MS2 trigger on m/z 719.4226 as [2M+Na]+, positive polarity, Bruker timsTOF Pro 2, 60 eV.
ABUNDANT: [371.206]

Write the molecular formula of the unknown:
C18H28N4O3
Assign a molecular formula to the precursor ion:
C36H56N8NaO6+
Can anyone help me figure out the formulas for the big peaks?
371.206 C18H28N4NaO3+
